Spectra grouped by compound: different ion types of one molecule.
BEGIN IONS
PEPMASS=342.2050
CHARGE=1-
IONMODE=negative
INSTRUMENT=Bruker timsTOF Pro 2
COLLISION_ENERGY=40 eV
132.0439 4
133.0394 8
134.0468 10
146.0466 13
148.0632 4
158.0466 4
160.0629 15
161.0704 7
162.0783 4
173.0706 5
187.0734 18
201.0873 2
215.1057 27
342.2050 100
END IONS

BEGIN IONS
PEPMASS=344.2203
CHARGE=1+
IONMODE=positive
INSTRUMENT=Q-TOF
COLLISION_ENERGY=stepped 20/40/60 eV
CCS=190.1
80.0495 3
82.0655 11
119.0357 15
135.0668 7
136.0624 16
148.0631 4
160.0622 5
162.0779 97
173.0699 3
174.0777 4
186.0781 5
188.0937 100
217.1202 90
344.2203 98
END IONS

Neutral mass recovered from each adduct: 343.2123 from 342.2050 as [M-H]-, 343.2130 from 344.2203 as [M+H]+.
{"formula": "C17H25N7O", "fragments": "from the [M-H]- precursor, 215.1057 C10H11N6-, 187.0734 C8H7N6-, 160.0629 C7H6N5-, 146.0466 C6H4N5-, 134.0468 C5H4N5-", "smiles": "CC1CCCCN1C(=O)CN1CCN(c2ncnc3nc[nH]c23)CC1"}
